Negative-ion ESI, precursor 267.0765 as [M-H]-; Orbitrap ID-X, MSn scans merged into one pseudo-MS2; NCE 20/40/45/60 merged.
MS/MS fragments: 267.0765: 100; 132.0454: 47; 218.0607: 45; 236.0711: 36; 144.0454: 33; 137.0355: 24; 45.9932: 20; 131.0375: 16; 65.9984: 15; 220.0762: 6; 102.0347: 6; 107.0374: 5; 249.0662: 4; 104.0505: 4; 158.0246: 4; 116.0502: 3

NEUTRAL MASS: 268.0848
FORMULA: C15H12N2O3
RDBE: 11
SMILES: O=C(C=CNc1cccc([N+](=O)[O-])c1)c1ccccc1
